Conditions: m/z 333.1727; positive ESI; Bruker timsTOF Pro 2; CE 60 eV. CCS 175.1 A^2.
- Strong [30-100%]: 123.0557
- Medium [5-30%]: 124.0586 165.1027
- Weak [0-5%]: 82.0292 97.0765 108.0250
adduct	[M+H]+
candidate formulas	C17H21FN4O2 (+1.7 ppm), C17H24N4OS (-5.0 ppm), C20H28S2 (+6.6 ppm); 42 CHNOPSFCl formulas within 10 ppm
formula	C17H21FN4O2
fragments	165.1027 C9H13N2O+; 123.0557 C6H7N2O+; 97.0765 C5H9N2+
groups	amide, benzene ring, pyrazole, aryl fluoride
smiles	CCCn1nc(C)c(C(=O)Nc2ccc(F)c(C(=O)NC)c2)c1C
name	N-[4-fluoro-3-(methylcarbamoyl)phenyl]-3,5-dimethyl-1-propyl-1H-pyrazole-4-carboxamide
